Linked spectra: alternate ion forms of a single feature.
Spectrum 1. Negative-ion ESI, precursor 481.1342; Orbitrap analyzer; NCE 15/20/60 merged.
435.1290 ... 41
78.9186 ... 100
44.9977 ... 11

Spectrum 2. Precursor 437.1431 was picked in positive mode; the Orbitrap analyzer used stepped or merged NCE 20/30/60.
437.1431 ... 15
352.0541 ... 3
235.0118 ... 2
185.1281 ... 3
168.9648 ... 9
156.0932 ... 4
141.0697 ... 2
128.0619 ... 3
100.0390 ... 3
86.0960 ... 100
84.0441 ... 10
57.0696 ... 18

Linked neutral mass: 436.1360 from 481.1342 as [M+HCOO]-, 436.1358 from 437.1431 as [M+H]+
FORMULA	C21H29BrN2O3
FRAGMENTS	from the [M+H]+ precursor, 168.9648 C7H6Br+, 156.0932 C12H12+, 86.0960 C5H12N+, 84.0441 C4H6NO+, 57.0696 C4H9+
SMILES	CC(C)CN1CC(C(=O)NCC2(c3ccc(Br)cc3)CCOCC2)CC1=O
